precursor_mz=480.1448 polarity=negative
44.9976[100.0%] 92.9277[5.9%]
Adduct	[M+HCOO]-
Candidate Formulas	C15H32Cl2N3O5P (+2.1 ppm), C21H21N7O2S (-2.6 ppm), C15H25F4N3O5S (+3.4 ppm), C17H24ClF2N5O4 (-4.3 ppm); 96 CHNOPSFCl formulas within 5 ppm
Formula	C21H21N7O2S
Smiles	O=S(=O)(c1ccccc1)N1CCCN(c2ccc3nnc(-c4cccnc4)n3n2)CC1
Instrument	Orbitrap ID-X
Collision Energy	60% (normalized)
